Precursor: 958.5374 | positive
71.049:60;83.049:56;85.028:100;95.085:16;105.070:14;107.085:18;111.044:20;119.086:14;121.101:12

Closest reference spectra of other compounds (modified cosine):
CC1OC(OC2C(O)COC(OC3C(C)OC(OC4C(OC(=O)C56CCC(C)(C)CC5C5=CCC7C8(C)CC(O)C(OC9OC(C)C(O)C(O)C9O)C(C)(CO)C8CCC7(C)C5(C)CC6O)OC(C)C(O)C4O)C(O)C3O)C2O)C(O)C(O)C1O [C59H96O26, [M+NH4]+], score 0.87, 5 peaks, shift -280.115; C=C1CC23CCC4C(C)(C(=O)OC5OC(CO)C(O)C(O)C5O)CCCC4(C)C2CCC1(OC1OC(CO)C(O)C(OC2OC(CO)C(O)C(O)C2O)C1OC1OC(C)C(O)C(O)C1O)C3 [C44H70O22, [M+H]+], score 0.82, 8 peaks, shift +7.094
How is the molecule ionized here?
[M+NH4]+
Neutral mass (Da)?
940.5032
Based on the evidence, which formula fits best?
C48H76O18
Give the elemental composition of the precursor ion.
C48H80NO18+
Write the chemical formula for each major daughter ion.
85.028 C4H5O2+; 83.049 C5H7O+; 71.049 C4H7O+
Notes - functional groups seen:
carboxylic acid, alcohol, glycoside
Annotated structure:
CC1CCC2(C(=O)O)CCC3(C(=O)O)C(=CCC4C5(C)CCC(OC6OC(CO)C(O)C(OC7OC(C)C(OC8OC(C)C(O)C(O)C8O)C(O)C7O)C6O)C(C)(C)C5CCC43C)C2C1C
Instrument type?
Orbitrap ID-X
Energy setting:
60% (normalized)
